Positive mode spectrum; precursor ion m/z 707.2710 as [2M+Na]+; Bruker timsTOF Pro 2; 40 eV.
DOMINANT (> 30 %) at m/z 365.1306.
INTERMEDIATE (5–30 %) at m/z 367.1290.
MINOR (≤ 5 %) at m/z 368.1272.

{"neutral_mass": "342.1402", "formula": "C19H22N2O2S"}
